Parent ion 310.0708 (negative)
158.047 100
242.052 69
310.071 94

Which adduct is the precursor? [M+Cl]-
Elemental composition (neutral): C12H13N5O3
For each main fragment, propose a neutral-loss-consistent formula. 158.047 C7H4N5-
Functional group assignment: alcohol; imidazole; pyrimidine
Putative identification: Ethenodeoxyadenosine
Top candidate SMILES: OCC1OC(n2cnc3c2ncn2ccnc32)CC1O
Instrument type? Orbitrap ID-X
CE: NCE 15%
